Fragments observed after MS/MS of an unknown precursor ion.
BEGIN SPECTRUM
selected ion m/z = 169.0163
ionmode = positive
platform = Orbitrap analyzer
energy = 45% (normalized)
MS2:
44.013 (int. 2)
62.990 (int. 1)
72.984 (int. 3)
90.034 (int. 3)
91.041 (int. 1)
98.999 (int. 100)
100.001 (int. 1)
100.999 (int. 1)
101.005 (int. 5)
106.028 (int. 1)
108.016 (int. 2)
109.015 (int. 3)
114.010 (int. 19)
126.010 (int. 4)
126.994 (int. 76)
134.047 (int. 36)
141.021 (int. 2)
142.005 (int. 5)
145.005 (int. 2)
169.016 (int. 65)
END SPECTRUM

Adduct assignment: [M+H]+. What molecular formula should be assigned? C7H5ClN2O. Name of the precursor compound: Zoxazolamine. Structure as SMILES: Nc1nc2cc(Cl)ccc2o1.
